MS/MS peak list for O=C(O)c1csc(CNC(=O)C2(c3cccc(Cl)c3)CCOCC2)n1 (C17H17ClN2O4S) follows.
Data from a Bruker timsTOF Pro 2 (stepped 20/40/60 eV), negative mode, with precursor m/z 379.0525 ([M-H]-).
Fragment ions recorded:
{"peaks": [[335.0625, 999], [294.0359, 482], [223.0098, 473], [379.0513, 64], [301.0745, 27], [262.0646, 26], [111.0027, 21]]}
